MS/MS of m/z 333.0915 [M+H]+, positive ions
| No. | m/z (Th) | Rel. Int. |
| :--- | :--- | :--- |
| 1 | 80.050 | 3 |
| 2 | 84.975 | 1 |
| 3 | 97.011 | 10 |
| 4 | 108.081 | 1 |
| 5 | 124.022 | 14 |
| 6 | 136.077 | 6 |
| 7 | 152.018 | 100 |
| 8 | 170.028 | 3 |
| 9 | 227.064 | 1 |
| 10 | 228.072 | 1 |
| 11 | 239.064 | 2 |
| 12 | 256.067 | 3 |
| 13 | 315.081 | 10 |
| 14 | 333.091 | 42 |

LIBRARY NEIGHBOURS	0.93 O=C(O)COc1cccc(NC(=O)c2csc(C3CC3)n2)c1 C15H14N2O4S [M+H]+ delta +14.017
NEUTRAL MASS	332.0831
FORMULA	C16H16N2O4S
NAME	2-[4-(2-cyclopropyl-1,3-thiazole-4-amido)-3-methylphenoxy]acetic acid
SMILES	C(=O)(O)COc1ccc(NC(=O)c2csc(C3CC3)n2)c(C)c1
INSTRUMENT	Bruker timsTOF Pro 2
COLLISION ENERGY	stepped 20/40/60 eV
